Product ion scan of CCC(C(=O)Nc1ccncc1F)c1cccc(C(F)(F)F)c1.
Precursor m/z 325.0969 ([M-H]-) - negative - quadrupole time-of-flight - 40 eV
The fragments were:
m/z=111.0361, I=62
m/z=145.0265, I=81
m/z=145.0456, I=22
m/z=147.0616, I=123
m/z=167.0675, I=129
m/z=171.0427, I=1000
m/z=185.0583, I=170
m/z=187.0742, I=838
m/z=305.0921, I=99
